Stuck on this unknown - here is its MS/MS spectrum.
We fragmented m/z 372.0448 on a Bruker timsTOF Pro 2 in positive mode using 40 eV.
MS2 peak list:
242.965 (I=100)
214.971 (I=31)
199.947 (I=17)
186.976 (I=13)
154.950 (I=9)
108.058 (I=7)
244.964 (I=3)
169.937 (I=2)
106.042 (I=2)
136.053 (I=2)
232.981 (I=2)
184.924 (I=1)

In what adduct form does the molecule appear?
[M+H]+
Give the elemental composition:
C15H18BrNO5
Please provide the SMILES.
c1(Br)c(OC)cc(C(=O)N2CCC(C(=O)O)CC2)cc1OC
